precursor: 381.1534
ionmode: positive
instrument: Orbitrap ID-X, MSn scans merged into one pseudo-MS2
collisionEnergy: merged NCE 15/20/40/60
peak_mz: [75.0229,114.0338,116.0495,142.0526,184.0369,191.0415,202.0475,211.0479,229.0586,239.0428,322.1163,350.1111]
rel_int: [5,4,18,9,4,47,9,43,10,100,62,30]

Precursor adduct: [M+H]+
What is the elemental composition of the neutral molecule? C18H19F3N4O2
Which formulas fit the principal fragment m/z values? 322.1163 C16H15F3N3O+; 239.0428 C11H6F3N2O+; 191.0415 C10H5F2N2+
Identify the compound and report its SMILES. CNC(=O)C1(NC(=O)c2cccc(-n3nccc3C(F)(F)F)c2)CCCC1
